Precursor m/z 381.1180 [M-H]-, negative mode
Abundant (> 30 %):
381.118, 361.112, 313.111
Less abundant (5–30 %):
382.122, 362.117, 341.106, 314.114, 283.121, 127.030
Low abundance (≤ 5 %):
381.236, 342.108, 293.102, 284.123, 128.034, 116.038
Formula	C17H17F3N4O3
Fragments	361.112 C17H15F2N4O3-; 341.106 C17H14FN4O3-; 127.030 C8H3N2-
Groups	amide, lactam, benzene ring, piperazine, imidazole, trifluoromethyl
Smiles	O=C(c1ccc2c(c1)[nH]c(=O)n2CC(F)(F)F)N1CCN2C(=O)CCC2C1
Instrument	Bruker timsTOF Pro 2
Collision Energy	stepped 20/40/60 eV
Ccs	190.0
